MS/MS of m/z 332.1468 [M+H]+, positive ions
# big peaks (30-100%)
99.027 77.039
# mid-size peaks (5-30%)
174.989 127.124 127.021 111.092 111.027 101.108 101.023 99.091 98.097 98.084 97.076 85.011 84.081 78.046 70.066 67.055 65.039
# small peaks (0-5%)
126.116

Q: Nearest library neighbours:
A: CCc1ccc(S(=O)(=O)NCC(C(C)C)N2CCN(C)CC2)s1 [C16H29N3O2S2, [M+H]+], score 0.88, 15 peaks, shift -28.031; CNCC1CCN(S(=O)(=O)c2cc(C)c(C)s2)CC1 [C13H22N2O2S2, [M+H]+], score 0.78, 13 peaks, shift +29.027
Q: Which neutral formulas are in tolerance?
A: C14H25N3O2S2 (+2.1 ppm), C12H22N5O4P (-4.3 ppm), C16H23F2NO2S (-6.7 ppm); 46 CHNOPSFCl formulas within 10 ppm
Q: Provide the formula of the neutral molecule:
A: C14H25N3O2S2
Q: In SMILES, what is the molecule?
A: CCc1ccc(S(=O)(=O)NCC(C)N2CCN(C)CC2)s1
Q: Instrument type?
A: Bruker timsTOF Pro 2
Q: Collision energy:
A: 60 eV
Q: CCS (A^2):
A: 175.3
